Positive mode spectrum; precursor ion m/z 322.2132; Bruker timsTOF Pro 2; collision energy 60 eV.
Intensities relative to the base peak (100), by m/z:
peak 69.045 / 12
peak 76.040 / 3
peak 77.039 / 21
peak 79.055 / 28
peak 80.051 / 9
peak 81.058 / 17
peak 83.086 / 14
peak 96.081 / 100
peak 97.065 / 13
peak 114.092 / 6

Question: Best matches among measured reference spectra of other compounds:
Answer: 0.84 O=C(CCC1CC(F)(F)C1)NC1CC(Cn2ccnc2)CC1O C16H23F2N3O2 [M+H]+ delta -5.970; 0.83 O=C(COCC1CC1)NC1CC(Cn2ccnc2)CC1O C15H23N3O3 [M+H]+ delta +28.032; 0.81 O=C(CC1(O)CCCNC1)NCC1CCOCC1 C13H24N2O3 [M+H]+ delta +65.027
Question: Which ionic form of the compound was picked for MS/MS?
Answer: [M+H]+
Question: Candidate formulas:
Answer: C17H27N3O3 (+2.1 ppm), C15H29F2N3S (+2.8 ppm), C16H32ClNO3 (-3.6 ppm), C12H25F2N7O (-9.2 ppm); 15 CHNOPSFCl formulas within 10 ppm
Question: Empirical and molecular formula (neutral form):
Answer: C17H27N3O3
Question: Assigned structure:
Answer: CC1(OCC(=O)NC2CC(Cn3ccnc3)CC2O)CCCC1
